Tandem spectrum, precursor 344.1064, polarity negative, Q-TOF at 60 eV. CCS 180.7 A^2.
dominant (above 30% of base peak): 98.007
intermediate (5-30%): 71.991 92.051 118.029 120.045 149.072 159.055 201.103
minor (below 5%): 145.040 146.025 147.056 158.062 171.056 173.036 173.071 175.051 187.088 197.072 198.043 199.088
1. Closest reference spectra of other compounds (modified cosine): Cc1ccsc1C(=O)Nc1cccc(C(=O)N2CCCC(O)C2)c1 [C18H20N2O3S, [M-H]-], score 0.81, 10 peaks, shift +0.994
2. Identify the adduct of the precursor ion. [M-H]-
3. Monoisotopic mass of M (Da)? 345.1147
4. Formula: C17H19N3O3S
5. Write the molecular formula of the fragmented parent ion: C17H18N3O3S-
6. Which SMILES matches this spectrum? Cc1nscc1C(=O)Nc1cccc(C(=O)N2CCCC(O)C2)c1
